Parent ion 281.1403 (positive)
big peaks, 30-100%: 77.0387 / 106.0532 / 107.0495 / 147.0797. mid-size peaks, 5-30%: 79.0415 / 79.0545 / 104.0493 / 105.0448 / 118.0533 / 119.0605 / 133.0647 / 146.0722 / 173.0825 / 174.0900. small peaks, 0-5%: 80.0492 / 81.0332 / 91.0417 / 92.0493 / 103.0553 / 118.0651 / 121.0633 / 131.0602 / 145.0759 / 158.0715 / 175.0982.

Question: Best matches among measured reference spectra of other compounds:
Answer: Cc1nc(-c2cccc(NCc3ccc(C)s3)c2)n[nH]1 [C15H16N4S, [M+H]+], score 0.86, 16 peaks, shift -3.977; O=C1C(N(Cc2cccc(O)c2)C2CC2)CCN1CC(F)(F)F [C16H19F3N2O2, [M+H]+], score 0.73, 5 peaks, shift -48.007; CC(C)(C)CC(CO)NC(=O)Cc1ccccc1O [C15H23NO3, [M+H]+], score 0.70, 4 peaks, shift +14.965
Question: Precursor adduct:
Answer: [M+H]+
Question: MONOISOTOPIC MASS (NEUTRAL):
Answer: 280.1324
Question: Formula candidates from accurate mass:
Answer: C16H16N4O (+2.2 ppm), C10H18F2N4O3 (-6.0 ppm), C11H16F4N4 (+6.8 ppm), C11H22FN2O3P (-7.8 ppm); 19 CHNOPSFCl formulas within 10 ppm
Question: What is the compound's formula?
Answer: C16H16N4O
Question: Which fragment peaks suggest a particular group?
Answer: 77.0387 = phenyl
Question: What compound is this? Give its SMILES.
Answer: Cc1nc(-c2cccc(NCc3cccc(O)c3)c2)n[nH]1
Question: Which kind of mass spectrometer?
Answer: Bruker timsTOF Pro 2
Question: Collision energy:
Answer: 60 eV
Question: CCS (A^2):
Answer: 164.1
